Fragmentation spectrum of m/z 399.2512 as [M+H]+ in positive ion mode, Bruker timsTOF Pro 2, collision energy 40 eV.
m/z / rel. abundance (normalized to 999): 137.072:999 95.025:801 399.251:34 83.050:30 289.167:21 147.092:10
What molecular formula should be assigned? C21H30N6O2. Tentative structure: C(=O)(c1cnn(C(C)C)c1)N1CC(CNC(=O)C2(C)CC2)C(c2cncn2C)C1.
